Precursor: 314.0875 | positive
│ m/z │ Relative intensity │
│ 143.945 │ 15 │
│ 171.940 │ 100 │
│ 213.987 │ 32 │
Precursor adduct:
[M+H]+
MolecularFormula:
C13H20BrN3O
Assign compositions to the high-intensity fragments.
213.987 C8H9BrNO+; 171.940 C5H3BrNO+; 143.945 C4H3BrN+
How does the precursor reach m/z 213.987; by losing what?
C5H12N2
Proposed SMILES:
CC1CNCCN1C(=O)c1cc(Br)cn1C(C)C
MS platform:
Bruker timsTOF Pro 2
Collision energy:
40 eV
CCS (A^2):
169.4
